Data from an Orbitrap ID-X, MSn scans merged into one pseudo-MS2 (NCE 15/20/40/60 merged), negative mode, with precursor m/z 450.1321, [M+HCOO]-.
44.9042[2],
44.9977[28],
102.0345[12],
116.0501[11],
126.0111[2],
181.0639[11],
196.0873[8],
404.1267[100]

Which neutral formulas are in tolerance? C20H24FN3OS2 (-1.4 ppm), C13H24N7O4PS (-2.3 ppm), C22H20ClN5O (-4.3 ppm), C19H23N3O5S (-4.8 ppm); 72 CHNOPSFCl formulas within 5 ppm
Which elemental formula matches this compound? C22H20ClN5O
Hydrogen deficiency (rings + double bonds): 15
Predicted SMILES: N#Cc1ccc(Cn2cncc2CN2CCN(c3cccc(Cl)c3)C(=O)C2)cc1
